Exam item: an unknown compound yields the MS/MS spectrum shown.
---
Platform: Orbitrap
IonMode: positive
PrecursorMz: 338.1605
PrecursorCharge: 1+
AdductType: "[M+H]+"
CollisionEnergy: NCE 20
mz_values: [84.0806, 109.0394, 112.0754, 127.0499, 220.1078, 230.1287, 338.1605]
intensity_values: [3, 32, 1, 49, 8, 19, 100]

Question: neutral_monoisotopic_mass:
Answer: 337.1539
Question: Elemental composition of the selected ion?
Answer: C18H20N5O2+
Question: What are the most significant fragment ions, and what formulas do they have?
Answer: 230.1287 C13H16N3O+; 109.0394 C5H5N2O+
Question: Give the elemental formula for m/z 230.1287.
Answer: C13H16N3O+
Question: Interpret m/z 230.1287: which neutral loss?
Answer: C5H4N2O
Question: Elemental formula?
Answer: C18H19N5O2
Question: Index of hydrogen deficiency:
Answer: 12
Question: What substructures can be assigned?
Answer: amide, benzene ring, pyrrolidine, pyrazole
Question: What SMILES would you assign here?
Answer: Cc1cc(C(=O)N2CC(C)C(c3nc(-c4ccccc4)no3)C2)n[nH]1
